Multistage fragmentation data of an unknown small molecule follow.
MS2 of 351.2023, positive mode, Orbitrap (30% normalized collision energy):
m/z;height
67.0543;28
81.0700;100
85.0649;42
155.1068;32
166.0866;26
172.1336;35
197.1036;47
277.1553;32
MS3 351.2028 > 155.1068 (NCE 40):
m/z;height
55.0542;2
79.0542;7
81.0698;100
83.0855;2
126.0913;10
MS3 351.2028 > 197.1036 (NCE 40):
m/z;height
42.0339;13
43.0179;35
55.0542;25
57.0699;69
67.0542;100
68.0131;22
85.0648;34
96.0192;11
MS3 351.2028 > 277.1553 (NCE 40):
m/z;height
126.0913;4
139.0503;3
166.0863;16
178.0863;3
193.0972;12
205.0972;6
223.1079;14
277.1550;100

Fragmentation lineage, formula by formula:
C17H27N4O4+ -(C8H12N4O2)-> C9H15O2+
C17H27N4O4+ -(C9H14O2)-> C8H13N4O2+
ADDUCT: [M+H]+
FORMULA: C17H26N4O4
SMILES: n1(C2CCOCC2)cc(C(=O)NC2CCC(C(=O)OCC)CC2)nn1
